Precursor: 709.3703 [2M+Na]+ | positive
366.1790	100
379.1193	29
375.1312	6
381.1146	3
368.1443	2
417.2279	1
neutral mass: 343.1896
formula: C19H25N3O3
instrument: Bruker timsTOF Pro 2
collision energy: stepped 20/40/60 eV
ccs: 271.2
